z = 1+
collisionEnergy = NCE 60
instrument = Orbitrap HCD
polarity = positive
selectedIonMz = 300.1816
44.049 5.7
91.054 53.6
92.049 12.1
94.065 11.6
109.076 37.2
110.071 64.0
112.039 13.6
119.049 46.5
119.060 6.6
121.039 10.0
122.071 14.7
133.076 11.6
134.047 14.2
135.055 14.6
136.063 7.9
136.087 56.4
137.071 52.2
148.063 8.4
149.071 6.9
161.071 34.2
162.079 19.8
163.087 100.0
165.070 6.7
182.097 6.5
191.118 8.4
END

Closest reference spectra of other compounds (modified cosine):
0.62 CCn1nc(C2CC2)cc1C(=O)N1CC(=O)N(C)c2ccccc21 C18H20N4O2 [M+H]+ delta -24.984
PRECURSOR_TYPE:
[M+H]+
Neutral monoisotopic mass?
299.1746
Molecular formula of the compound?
C16H21N5O
Substructure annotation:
pyridine, piperazine, pyrimidine
Any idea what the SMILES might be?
CCOc1cccnc1N1CCN(c2cc(C)ncn2)CC1
